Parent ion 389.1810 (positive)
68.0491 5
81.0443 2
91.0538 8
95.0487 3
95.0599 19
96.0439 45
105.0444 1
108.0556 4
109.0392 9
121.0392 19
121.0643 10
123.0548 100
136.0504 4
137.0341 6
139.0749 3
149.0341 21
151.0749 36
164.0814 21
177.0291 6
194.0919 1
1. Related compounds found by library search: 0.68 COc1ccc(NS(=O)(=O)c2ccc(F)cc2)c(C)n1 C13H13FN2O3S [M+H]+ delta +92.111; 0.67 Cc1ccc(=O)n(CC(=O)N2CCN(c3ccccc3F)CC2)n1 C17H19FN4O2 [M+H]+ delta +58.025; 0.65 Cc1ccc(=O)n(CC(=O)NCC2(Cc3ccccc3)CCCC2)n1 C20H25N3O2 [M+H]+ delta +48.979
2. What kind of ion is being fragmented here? [M+H]+
3. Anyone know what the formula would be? C19H24N4O5
4. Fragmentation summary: 151.0749 C9H11O2+; 123.0548 C6H7N2O+; 96.0439 C5H6NO+
5. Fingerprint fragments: 91.0538 = benzyl/tropylium
6. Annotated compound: N-[(3,5-DIMETHOXYPHENYL)METHYL]-2-({5-[(ETHYLCARBAMOYL)AMINO]PYRIDIN-2-YL}OXY)ACETAMIDE
7. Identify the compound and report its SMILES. CCNC(=O)Nc1ccc(OCC(=O)NCc2cc(OC)cc(OC)c2)nc1
8. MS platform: Orbitrap ID-X
9. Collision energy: NCE 60
